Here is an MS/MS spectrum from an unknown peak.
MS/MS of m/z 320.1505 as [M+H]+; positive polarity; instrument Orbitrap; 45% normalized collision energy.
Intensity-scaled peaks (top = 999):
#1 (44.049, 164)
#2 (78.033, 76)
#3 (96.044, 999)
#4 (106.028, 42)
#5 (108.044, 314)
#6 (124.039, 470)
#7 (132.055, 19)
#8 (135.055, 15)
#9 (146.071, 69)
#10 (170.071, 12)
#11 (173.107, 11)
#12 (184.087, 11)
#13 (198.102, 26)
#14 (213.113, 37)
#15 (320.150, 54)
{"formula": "C18H17N5O", "smiles": "c1ccc(C(=O)N2CC3CN(c4ccc(C#N)cn4)CC3C2)nc1"}
